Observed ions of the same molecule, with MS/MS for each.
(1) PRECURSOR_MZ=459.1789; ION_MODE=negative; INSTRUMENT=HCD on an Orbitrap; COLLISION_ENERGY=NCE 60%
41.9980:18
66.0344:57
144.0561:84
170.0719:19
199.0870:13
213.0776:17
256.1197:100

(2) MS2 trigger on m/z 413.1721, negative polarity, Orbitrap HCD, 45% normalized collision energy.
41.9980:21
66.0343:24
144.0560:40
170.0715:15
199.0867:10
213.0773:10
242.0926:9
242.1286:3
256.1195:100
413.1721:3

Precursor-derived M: 414.1807 from 459.1789 as [M+HCOO]-, 414.1794 from 413.1721 as [M-H]-.
1. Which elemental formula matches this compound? C23H22N6O2
2. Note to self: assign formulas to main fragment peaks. from the [M+HCOO]- precursor, 256.1197 C13H14N5O-; 213.0776 C11H9N4O-; 144.0561 C8H6N3-; 66.0344 C4H4N-; 41.9980 CNO-
3. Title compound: 2-(1H-INDOL-3-YL)-1-{4-[5-(PYRIDIN-4-YL)-1H-PYRAZOLE-3-CARBONYL]PIPERAZIN-1-YL}ETHAN-1-ONE
4. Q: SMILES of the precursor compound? O=C(Cc1c[nH]c2ccccc12)N1CCN(C(=O)c2cc(-c3ccncc3)n[nH]2)CC1
